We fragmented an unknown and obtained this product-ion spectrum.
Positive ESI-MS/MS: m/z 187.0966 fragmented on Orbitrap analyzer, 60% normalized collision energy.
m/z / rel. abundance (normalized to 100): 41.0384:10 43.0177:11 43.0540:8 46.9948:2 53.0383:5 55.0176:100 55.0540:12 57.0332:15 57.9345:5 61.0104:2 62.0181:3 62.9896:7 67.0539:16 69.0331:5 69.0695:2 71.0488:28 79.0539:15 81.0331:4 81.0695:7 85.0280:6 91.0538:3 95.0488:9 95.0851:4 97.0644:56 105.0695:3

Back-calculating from [M+H]+, 187.0966 - 1.0073 yields a neutral mass of 186.0893 Da.
Within 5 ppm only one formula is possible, C9H14O4, with an error of +0.6 ppm and RDBE 3.
Proposed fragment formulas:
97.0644 C6H9O+, loss of C3H6O3
79.0539 C6H7+, loss of C3H8O4
71.0488 C4H7O+, loss of C5H8O3
67.0539 C5H7+, loss of C4H8O4
57.0332 C3H5O+, loss of C6H10O3
55.0540 C4H7+, loss of C5H8O4
55.0176 C3H3O+, loss of C6H12O3
These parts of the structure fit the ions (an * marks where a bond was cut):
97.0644 *CC(*)C1CCCO1
71.0488 *C1CCCO1
57.0332 *CCCO*
It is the C9H14O4 compound drawn as O=C(O)C1CCC(C2CCCO2)O1.
